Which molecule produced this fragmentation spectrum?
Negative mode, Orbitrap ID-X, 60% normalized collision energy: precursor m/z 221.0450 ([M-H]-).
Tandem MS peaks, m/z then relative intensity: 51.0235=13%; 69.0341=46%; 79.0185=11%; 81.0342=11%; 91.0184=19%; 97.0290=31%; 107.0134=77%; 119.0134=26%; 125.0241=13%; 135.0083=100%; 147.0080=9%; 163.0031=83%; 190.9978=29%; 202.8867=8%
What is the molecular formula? C11H10O5. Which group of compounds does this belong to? Hydroxycoumarins. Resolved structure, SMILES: COc1cc2ccc(=O)oc2c(OC)c1O. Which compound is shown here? Isofraxidin.
